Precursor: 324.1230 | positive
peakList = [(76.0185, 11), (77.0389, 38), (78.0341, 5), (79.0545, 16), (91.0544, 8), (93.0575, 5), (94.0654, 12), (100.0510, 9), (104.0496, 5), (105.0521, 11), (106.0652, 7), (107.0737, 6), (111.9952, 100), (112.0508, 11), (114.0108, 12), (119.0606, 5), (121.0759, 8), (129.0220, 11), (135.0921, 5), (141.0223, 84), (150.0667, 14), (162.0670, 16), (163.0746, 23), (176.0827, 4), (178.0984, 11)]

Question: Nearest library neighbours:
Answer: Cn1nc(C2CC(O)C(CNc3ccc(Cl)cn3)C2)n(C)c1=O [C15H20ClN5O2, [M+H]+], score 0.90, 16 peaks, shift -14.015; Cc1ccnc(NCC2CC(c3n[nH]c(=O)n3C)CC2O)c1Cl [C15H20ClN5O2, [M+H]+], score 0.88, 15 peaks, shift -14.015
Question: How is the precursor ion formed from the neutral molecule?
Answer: [M+H]+
Question: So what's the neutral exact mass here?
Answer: 323.1149
Question: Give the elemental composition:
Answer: C14H18ClN5O2
Question: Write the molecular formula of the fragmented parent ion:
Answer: C14H19ClN5O2+
Question: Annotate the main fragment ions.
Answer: 162.0670 C8H8N3O+; 150.0667 C7H8N3O+; 141.0223 C6H6ClN2+; 114.0108 C5H5ClN+; 111.9952 C5H3ClN+; 94.0654 C6H8N+; 79.0545 C6H7+; 77.0389 C6H5+
Question: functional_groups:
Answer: alcohol, pyridine, aryl chloride
Question: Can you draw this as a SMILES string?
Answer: Cn1c(C2CC(O)C(CNc3ccc(Cl)cn3)C2)n[nH]c1=O
Question: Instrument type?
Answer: Bruker timsTOF Pro 2
Question: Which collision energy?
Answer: 60 eV
Question: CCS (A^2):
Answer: 180.3
